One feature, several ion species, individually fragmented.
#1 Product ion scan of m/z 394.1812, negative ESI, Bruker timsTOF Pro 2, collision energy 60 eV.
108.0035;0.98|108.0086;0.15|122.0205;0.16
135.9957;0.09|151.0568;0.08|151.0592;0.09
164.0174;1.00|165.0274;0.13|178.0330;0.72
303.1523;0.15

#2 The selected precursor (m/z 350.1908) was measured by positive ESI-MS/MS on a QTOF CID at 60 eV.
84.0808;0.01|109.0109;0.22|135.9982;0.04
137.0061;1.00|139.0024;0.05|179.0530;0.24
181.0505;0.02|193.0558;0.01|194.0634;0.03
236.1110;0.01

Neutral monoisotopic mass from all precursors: 349.1830 from 394.1812 as [M+HCOO]-, 349.1835 from 350.1908 as [M+H]+.
Which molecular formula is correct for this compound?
C18H27N3O2S
Major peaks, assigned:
from the [M+HCOO]- precursor, 303.1523 C17H23N2OS-; 178.0330 C9H8NOS-; 164.0174 C8H6NOS-; 151.0592 C9H11S-
Compound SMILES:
CC(C)Sc1ccc(C(=O)NCCCN2CCCC2C(N)=O)cc1
